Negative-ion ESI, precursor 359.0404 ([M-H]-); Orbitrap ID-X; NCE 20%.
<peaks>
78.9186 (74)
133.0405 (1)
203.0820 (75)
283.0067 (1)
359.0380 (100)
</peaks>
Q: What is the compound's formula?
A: C17H17BrN2O2
Q: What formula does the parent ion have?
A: C17H16BrN2O2-
Q: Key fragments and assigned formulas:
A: 203.0820 C11H11N2O2-; 78.9186 Br-
Q: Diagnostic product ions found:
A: 78.9186 = bromide
Q: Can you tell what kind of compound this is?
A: Benzene and substituted derivatives / Anilides
Q: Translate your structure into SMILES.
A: N(C(=O)c1ccccc1Br)c1cccc(NC(=O)CCC)c1
